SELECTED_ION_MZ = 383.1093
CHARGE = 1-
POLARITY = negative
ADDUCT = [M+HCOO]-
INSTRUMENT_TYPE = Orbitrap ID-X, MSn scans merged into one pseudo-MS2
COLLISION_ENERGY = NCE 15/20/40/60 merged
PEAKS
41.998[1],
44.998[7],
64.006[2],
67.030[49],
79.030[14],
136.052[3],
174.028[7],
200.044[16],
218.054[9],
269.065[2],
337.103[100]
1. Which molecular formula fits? C14H13F3N6O
2. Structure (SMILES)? Cn1nc(C(F)(F)F)c2cc(C(=O)NCCn3cccn3)cnc21
